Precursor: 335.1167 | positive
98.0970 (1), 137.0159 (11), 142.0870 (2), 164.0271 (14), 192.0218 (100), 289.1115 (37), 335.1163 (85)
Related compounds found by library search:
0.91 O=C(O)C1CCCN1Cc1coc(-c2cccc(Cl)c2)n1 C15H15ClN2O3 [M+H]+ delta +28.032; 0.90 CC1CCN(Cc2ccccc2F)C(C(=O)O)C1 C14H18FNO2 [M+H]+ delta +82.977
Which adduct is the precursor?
[M+H]+
Based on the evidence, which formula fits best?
C17H19ClN2O3
Which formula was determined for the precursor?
C17H20ClN2O3+
Major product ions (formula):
289.1115 C16H18ClN2O+, 192.0218 C10H7ClNO+, 164.0271 C9H7ClN+
Neutral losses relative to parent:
CH2O2 (formic acid (or H2O + CO)) to 289.1115
Deduced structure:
CC1CCCC(C(=O)O)N1Cc1coc(-c2cccc(Cl)c2)n1
Instrument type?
Bruker timsTOF Pro 2
Which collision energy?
20 eV
CCS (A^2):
179.6
